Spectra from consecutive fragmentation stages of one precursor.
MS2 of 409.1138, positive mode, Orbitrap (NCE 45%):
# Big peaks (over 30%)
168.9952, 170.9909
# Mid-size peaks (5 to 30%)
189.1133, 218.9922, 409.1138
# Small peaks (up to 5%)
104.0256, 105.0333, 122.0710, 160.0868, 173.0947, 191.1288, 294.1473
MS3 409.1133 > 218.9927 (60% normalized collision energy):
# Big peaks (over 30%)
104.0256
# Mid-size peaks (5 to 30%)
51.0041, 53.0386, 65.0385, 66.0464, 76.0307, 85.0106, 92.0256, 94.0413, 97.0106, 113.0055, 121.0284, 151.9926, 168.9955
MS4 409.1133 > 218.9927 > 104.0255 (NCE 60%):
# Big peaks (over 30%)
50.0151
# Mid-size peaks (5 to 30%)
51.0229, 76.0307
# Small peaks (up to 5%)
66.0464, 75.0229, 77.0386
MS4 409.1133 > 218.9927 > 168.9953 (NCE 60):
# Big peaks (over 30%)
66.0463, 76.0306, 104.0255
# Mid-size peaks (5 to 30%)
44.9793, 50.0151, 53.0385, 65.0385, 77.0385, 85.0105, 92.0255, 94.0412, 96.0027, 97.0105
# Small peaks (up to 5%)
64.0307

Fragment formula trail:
C18H19F2N4O3S+ -(C10H14N4)-> C8H5F2O3S+ -(CHF2O2S)-> C7H4O+
C18H19F2N4O3S+ -(C10H14N4)-> C8H5F2O3S+ -(CF2)-> C7H5O3S+
ADDUCT	[M+H]+
FORMULA	C18H18F2N4O3S
SMILES	FC(F)S(=O)(=O)c1ccccc1C(=O)N1CC2CN(c3cnccn3)CC2C1
